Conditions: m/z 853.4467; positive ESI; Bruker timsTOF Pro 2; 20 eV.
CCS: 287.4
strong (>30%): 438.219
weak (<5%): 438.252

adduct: [2M+Na]+
neutral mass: 415.2293
formula: C23H33N3O2S
